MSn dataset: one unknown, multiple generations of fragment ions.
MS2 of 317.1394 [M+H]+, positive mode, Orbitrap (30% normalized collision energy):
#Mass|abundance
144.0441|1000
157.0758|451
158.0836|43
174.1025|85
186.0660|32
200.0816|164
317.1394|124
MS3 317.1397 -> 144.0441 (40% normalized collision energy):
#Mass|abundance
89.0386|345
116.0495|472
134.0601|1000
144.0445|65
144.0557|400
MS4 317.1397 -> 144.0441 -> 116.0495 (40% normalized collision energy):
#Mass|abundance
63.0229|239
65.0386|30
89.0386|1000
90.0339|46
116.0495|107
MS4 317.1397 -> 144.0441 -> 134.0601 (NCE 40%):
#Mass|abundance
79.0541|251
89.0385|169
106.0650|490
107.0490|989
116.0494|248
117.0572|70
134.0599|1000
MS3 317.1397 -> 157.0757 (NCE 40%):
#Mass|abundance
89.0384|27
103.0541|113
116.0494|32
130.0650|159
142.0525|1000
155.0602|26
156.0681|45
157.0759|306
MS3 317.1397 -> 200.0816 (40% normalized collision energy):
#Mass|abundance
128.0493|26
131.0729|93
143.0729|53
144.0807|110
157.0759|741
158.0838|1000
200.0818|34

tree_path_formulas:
C19H17N4O+ -(C10H11N3)-> C9H6NO+ -(CO)-> C8H6N+
C19H17N4O+ -(C9H8N2O)-> C10H9N2+
C19H17N4O+ -(C8H7N)-> C11H10N3O+
formula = C19H16N4O
smiles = Cn1cc(C=NNC(=O)c2cccc3cc[nH]c23)c2ccccc21
